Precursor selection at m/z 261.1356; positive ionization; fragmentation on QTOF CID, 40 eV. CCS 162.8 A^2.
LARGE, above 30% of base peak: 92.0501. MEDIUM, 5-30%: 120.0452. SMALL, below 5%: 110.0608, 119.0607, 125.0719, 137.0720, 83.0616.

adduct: [M+H]+
candidate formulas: C11H21N2O3P (-2.5 ppm), C13H16N4O2 (+3.8 ppm), C8H17ClN8 (+7.1 ppm); 12 CHNOPSFCl formulas within 10 ppm
formula: C13H16N4O2
fragments: 120.0452 C7H6NO+, 119.0607 C7H7N2+, 110.0608 C6H8NO+, 92.0501 C6H6N+
smiles: Cc1cccc(C(=O)NC(C)(C)c2noc(C)n2)n1
name: 6-methyl-N-[2-(5-methyl-1,2,4-oxadiazol-3-yl)propan-2-yl]pyridine-2-carboxamide
